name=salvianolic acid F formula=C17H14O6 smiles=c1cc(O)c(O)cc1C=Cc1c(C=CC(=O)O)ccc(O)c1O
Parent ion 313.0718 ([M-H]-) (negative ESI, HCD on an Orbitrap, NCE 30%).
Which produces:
m_z = 109.0288, intensity = 100
m_z = 147.0443, intensity = 7
m_z = 159.0443, intensity = 25
m_z = 185.0234, intensity = 4
m_z = 203.0340, intensity = 2
m_z = 254.0574, intensity = 5
m_z = 269.0808, intensity = 13
m_z = 313.0708, intensity = 6
